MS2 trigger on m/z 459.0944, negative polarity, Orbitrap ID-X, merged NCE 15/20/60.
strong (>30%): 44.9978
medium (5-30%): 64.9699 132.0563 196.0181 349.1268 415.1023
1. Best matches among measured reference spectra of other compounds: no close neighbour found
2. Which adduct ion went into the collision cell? [M+HCOO]-
3. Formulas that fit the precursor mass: C20H16F2N4O2S (0.0 ppm), C28H12F2N2 (-1.6 ppm), C16H28Cl2N2O2S2 (-1.8 ppm), C25H13F3N2O (-4.3 ppm), C10H23ClF3N6O2PS (-4.7 ppm); 121 CHNOPSFCl formulas within 5 ppm
4. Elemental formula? C20H16F2N4O2S
5. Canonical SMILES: Cc1nnc2ccc(S(=O)(=O)N(Cc3ccccc3)c3cc(F)cc(F)c3)cn12
